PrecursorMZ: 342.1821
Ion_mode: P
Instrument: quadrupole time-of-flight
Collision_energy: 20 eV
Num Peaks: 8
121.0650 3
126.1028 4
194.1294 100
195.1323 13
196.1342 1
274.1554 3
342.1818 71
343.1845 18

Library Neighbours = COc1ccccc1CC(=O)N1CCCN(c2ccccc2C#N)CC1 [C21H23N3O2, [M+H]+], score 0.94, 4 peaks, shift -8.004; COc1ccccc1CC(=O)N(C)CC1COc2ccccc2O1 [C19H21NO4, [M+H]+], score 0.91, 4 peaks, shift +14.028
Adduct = [M+H]+
Neutral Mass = 341.1739
Formula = C19H23N3O3
Smiles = Cc1ccc(CC(=O)N2CCCC(c3noc(C4CC4)n3)C2)cc1O
